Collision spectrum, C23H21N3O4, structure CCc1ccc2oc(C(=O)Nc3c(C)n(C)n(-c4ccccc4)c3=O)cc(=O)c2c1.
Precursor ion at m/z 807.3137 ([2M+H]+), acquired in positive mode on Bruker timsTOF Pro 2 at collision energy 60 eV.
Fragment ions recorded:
145.0642 [26]
201.0553 [638]
283.1096 [42]
304.0960 [221]
386.1511 [895]
404.1618 [999]
Collision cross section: 281.1
